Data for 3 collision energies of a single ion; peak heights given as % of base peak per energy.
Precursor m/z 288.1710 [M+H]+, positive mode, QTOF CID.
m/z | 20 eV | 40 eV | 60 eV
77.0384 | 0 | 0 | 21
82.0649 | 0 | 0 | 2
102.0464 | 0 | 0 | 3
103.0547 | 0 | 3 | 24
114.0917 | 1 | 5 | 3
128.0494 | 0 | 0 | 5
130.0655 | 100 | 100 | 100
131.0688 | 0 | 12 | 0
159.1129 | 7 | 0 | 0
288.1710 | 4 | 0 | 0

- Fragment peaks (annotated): 130.0655 C9H8N+, 77.0384 C6H5+
- What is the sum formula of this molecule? C16H21N3O2
- Give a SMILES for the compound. COCC1(C(N)=O)CCCN1Cc1cccc2[nH]ccc12
